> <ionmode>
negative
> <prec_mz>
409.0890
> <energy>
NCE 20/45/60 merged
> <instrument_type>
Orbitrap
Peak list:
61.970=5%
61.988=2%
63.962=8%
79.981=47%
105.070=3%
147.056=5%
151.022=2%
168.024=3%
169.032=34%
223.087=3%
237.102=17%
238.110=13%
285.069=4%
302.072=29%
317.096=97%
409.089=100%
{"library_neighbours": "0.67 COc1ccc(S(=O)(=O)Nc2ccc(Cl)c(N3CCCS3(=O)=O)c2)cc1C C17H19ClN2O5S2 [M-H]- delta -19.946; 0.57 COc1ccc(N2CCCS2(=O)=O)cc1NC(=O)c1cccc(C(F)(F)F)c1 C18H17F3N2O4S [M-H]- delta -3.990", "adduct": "[M-H]-", "neutral_mass": "410.0970", "candidate_formulas": "C15H18ClF3N4O4 (-1.4 ppm), C18H22N2O5S2 (-1.8 ppm), C12H18F4N2O9 (+3.5 ppm); 113 CHNOPSFCl formulas within 5 ppm", "formula": "C18H22N2O5S2", "precursor_ion": "C18H21N2O5S2-", "fragments": "317.096 C16H17N2O3S-, 169.032 C8H9O2S-, 79.981 H2NO2S-", "smiles": "COc1ccc(N2CCCS2(=O)=O)cc1NS(=O)(=O)c1ccc(C)cc1C"}
